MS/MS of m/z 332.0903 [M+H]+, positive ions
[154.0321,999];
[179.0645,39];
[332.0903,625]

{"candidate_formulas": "C15H13F4NO3 (-0.4 ppm), C15H14ClN5O2 (-1.7 ppm), C14H18ClNO6 (+2.3 ppm); 39 CHNOPSFCl formulas within 5 ppm", "formula": "C15H14ClN5O2", "instrument": "Orbitrap ID-X", "collision_energy": "NCE 20%"}
